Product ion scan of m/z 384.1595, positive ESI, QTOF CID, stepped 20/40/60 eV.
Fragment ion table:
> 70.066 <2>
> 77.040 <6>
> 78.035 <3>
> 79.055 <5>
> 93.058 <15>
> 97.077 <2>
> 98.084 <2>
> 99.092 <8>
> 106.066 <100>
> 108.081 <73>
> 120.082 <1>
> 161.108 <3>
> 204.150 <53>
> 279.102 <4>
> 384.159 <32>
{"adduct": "[M+H]+", "formula": "C20H22ClN5O", "smiles": "C(c1cccnc1C)N1CCN(Cc2nc(-c3ccc(Cl)cc3)no2)CC1"}
